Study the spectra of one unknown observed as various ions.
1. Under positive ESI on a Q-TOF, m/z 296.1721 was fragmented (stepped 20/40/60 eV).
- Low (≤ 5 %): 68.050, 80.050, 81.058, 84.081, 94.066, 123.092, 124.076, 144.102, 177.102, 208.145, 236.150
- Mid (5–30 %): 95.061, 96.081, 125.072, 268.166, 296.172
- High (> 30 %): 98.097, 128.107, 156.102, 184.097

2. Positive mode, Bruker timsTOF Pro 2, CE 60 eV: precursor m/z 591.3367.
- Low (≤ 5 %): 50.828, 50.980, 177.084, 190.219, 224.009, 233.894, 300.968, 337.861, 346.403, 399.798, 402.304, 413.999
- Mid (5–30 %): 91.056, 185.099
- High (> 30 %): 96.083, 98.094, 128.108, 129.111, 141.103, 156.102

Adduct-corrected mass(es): 295.1648 from 296.1721 as [M+H]+, 295.1647 from 591.3367 as [2M+H]+.
1. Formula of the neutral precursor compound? C13H21N5O3
2. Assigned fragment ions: from the [2M+H]+ precursor, 156.102 C8H14NO2+; 141.103 C7H13N2O+; 128.108 C7H14NO+; 96.083 C6H10N+; 91.056 C7H7+
3. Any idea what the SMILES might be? COC1CCCCN(CC(=O)NCc2cnnn2C)C1=O
